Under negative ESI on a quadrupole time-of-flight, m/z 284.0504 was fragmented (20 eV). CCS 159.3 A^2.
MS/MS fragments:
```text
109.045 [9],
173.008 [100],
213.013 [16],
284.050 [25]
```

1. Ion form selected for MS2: [M-H]-
2. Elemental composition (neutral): C11H12FN3O3S
3. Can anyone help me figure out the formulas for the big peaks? 173.008 C7H6FO2S-, 109.045 C7H6F-
4. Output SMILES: CCc1nc(NS(=O)(=O)c2cccc(F)c2C)no1
5. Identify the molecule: N-(5-ethyl-1,2,4-oxadiazol-3-yl)-3-fluoro-2-methylbenzene-1-sulfonamide
